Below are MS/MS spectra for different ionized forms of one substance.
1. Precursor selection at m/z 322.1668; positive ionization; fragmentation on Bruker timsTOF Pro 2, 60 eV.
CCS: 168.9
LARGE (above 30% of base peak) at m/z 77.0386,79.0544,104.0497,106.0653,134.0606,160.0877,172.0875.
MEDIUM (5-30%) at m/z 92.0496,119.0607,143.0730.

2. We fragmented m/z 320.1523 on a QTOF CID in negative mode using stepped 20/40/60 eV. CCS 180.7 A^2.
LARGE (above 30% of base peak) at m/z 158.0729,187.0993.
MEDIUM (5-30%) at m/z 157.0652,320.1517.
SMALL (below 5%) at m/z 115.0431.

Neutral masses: 321.1595 from 322.1668 as [M+H]+; 321.1596 from 320.1523 as [M-H]-.
Proposed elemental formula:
C18H19N5O
What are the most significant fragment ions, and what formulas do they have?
from the [M-H]- precursor, 187.0993 C10H11N4-, 158.0729 C9H8N3-, 115.0431 C8H5N-
Annotation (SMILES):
Cc1ccc(CC(=O)NCCc2nc(-c3ccccc3)n[nH]2)cn1
